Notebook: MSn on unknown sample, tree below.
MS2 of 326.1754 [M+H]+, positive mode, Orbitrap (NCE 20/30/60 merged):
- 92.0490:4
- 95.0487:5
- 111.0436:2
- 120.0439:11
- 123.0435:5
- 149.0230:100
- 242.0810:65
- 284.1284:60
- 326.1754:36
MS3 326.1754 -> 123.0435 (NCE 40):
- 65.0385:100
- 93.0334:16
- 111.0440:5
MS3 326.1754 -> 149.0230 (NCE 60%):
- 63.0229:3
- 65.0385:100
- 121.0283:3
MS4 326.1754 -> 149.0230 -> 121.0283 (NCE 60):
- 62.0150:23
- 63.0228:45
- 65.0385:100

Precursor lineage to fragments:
C20H24NO3+ -(C13H17NO)-> C7H7O2+
C20H24NO3+ -(C12H19N)-> C8H5O3+ -(CO)-> C7H5O2+
{"formula": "C20H23NO3", "smiles": "CC(C)c1cccc(C(C)C)c1NC(=O)c1ccc2c(c1)OCO2", "name": "N-(2,6-diisopropylphenyl)-1,3-benzodioxole-5-carboxamide"}
